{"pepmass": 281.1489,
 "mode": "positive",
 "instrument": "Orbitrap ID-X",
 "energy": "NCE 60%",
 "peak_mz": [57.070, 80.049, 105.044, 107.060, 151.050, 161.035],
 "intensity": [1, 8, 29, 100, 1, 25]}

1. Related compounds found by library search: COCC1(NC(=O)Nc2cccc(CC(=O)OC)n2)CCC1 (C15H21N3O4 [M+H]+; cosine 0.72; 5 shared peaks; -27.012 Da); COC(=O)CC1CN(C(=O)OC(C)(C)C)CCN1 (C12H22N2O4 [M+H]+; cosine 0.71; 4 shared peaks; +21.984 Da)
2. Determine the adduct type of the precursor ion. [M+H]+
3. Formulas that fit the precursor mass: C8H21N6O3P (+1.2 ppm), C12H22F2N2OS (-1.7 ppm), C14H20N2O4 (-2.4 ppm), C14H23ClF2O (+3.8 ppm), C13H23F2O2P (+4.5 ppm); 8 CHNOPSFCl formulas within 5 ppm
4. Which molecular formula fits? C14H20N2O4
5. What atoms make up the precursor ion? C14H21N2O4+
6. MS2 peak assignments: 161.035 C8H5N2O2+; 107.060 C6H7N2+; 105.044 C6H5N2+
7. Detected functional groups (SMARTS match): ester, carbamate, pyridine
8. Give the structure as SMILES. CCOC(=O)C(NC(=O)OC(C)(C)C)c1ccncc1
